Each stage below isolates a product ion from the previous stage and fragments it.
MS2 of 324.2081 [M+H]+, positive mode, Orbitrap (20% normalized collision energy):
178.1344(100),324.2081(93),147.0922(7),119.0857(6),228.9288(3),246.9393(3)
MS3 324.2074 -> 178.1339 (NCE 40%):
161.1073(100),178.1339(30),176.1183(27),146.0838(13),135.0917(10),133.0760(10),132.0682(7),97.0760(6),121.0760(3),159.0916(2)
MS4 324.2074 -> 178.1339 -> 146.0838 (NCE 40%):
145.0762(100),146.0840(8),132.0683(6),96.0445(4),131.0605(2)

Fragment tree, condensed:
C20H26N3O+ -(C10H10O)-> C10H16N3+ -(CH6N)-> C9H10N2+
- Empirical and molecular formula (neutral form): C20H25N3O
- Structure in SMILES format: CCc1ccc(CC(=O)N2CCC(c3nccc(C)n3)CC2)cc1
- Identify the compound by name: 2-(4-ethylphenyl)-1-[4-(4-methylpyrimidin-2-yl)piperidin-1-yl]ethan-1-one
